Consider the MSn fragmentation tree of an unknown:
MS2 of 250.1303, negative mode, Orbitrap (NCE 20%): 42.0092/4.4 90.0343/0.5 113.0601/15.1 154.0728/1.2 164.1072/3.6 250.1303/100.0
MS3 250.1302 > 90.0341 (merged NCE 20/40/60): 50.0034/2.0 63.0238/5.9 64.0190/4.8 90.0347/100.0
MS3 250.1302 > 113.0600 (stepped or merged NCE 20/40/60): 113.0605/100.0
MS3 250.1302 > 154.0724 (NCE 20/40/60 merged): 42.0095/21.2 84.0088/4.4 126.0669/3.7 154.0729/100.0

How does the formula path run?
C11H16N5O2- -(C5H12N4O2)-> C6H4N-
C11H16N5O2- -(C5H7N5)-> C6H9O2-
C11H16N5O2- -(C6H8O)-> C5H8N5O-
adduct	[M-H]-
formula	C11H17N5O2
smiles	CC1(C)CC1C(=O)N1CCOC(c2nn[nH]n2)C1
